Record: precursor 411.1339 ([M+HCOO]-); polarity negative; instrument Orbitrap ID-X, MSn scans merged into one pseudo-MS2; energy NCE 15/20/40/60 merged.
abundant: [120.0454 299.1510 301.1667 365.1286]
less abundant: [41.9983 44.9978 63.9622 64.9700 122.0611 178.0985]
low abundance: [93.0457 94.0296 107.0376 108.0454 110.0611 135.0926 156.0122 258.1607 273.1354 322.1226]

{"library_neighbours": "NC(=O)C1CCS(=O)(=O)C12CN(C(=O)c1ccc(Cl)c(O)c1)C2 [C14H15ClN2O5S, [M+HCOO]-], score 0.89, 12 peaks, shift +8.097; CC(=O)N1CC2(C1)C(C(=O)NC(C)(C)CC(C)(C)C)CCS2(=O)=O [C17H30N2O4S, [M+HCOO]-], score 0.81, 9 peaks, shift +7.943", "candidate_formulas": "C16H22N4O4S (-1.3 ppm), C11H22F4N4O3S (+2.2 ppm), C16H19F5N2O2 (-2.7 ppm); 48 CHNOPSFCl formulas within 5 ppm", "formula": "C16H22N4O4S", "diagnostic_ions": "41.9983 = cyanate", "smiles": "CC(C)Nc1ccc(C(=O)N2CC3(C2)C(C(N)=O)CCS3(=O)=O)cn1"}
